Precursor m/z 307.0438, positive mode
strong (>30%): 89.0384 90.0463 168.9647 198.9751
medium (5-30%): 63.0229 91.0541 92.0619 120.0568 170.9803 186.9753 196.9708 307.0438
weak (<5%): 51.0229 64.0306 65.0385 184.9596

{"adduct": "[M+H]+", "formula": "C14H15BrN2O", "smiles": "COc1ccc(Br)cc1CNCc1ccncc1", "name": "1-(5-bromo-2-methoxyphenyl)-N-(pyridin-4-ylmethyl)methanamine", "instrument": "Orbitrap ID-X, MSn scans merged into one pseudo-MS2", "collision_energy": "merged NCE 20/30/40/60"}
